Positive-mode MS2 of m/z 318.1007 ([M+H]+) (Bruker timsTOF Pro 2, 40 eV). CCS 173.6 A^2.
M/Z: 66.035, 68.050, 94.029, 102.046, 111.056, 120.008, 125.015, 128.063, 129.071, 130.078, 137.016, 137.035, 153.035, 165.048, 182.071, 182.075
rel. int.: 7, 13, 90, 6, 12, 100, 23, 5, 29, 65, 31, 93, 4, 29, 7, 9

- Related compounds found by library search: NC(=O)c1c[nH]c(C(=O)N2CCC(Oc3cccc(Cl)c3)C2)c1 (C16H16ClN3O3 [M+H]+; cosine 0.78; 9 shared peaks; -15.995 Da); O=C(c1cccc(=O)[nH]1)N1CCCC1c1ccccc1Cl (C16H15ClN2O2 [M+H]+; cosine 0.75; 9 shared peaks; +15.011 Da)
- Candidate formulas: C16H16ClN3O2 (+1.0 ppm), C13H16FNO7 (+7.4 ppm), C11H22ClFNO4P (-7.8 ppm); 55 CHNOPSFCl formulas within 10 ppm
- Give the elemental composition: C16H16ClN3O2
- Which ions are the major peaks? 165.048 C10H10Cl+, 137.016 C8H6Cl+, 130.078 C10H10+, 129.071 C10H9+, 125.015 C7H6Cl+, 120.008 C6H2NO2+, 94.029 C5H4NO+, 68.050 C4H6N+
- What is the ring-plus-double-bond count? 10
- SMILES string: NC(=O)c1c[nH]c(C(=O)NCC2(c3cccc(Cl)c3)CC2)c1
